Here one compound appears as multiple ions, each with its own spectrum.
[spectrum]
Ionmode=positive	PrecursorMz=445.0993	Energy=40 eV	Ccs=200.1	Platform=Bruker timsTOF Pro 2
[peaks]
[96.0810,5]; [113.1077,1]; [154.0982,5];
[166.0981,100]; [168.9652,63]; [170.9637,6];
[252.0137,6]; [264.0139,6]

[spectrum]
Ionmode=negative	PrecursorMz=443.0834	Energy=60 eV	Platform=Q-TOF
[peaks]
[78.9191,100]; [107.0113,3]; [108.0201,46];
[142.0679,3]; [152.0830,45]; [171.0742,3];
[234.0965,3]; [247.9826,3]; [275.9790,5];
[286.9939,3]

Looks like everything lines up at 444.0920 from 445.0993 as [M+H]+; 444.0907 from 443.0834 as [M-H]- neutral.
1. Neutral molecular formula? C19H21BrN6O2
2. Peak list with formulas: from the [M-H]- precursor, 275.9790 C11H7BrN3O-; 152.0830 C7H10N3O-; 108.0201 C4H2N3O-; 78.9191 Br-
3. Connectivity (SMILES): O=C(Cn1nc2n(c1=O)CCCCC2)Nc1ccnn1Cc1cccc(Br)c1
